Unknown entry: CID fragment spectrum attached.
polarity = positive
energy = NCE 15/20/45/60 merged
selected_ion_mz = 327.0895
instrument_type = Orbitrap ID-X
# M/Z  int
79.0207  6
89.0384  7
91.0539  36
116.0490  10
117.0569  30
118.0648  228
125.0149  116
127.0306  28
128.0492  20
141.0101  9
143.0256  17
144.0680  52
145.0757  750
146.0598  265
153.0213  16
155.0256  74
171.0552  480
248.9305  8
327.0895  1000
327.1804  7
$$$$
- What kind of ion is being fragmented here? [M+H]+
- Which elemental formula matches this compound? C18H15ClN2O2
- SMILES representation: COc1ccc(Cl)cc1CC(=O)Nc1cncc2ccccc12
- Identity: 2-(5-chloro-2-methoxyphenyl)-N-(isoquinolin-4-yl)acetamide
